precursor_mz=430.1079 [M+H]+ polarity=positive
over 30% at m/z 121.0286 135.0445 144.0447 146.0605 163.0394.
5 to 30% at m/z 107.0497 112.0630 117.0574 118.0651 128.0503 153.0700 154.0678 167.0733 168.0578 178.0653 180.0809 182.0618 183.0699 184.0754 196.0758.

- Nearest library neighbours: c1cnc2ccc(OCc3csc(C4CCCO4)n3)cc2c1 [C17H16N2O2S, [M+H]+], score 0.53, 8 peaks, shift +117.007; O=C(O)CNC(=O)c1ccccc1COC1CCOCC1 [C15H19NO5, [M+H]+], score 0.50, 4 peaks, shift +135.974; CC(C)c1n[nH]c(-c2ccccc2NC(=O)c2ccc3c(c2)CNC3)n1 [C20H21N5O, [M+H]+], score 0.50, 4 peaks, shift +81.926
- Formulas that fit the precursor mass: C13H16F5N7O2S (0.0 ppm), C20H19N3O6S (+2.7 ppm), C14H24NO12P (-7.0 ppm); 247 CHNOPSFCl formulas within 10 ppm
- Predicted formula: C20H19N3O6S
- Assign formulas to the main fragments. 163.0394 C9H7O3+, 146.0605 C9H8NO+, 135.0445 C8H7O2+
- Contained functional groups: amide, sulfonamide, benzene ring
- Compound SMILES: C1(C(=O)Nc2ccc(S(=O)(=O)Nc3onc(C)c3C)cc2)COc2ccccc2O1
- Instrument: Bruker timsTOF Pro 2
- Energy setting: 60 eV
- CCS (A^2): 192.8
